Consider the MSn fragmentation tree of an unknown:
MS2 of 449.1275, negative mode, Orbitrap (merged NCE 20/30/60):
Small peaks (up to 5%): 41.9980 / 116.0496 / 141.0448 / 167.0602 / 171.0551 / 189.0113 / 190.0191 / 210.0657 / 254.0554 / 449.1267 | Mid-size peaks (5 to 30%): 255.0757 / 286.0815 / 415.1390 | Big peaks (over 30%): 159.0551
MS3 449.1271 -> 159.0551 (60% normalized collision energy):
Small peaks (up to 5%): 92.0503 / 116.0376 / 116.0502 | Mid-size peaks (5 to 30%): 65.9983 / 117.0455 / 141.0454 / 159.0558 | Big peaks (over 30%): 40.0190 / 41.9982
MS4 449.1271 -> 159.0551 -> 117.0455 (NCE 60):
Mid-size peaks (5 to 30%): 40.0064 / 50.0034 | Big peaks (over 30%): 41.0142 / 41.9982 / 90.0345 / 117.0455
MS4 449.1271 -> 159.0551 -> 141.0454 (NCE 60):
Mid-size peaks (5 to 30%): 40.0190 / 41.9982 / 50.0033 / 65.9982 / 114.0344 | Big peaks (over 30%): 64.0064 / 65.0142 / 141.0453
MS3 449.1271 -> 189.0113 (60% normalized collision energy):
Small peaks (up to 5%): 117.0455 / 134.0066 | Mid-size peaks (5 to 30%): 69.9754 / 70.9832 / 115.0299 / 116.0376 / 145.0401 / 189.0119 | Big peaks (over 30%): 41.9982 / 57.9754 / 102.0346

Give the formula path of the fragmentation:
C23H21N4O4S- -(C14H16N2O3)-> C9H5N2OS-
Adduct: [M-H]-
Formula: C23H22N4O4S
Smiles: COC(=O)C(Cc1c[nH]c2ccccc12)NC(=O)CSCc1nc(=O)c2ccccc2[nH]1
Name: methyl rac-(2S)-3-(1H-indol-3-yl)-2-[[2-[(4-oxo-3H-quinazolin-2-yl)methylsulfanyl]acetyl]amino]propanoate
